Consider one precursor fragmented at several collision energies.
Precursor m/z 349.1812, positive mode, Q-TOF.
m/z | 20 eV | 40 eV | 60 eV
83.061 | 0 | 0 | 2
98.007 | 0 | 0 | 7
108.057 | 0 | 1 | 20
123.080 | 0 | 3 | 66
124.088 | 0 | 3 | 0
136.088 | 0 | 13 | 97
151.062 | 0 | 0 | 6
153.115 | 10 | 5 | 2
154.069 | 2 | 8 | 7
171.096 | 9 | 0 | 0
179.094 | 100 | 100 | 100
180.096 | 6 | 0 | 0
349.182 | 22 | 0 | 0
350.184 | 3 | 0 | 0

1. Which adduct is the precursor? [M+H]+
2. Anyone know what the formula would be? C16H24N6OS
3. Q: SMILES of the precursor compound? CC(C)(C)c1nc(CNC(=O)NCCc2nnc3n2CCC3)cs1
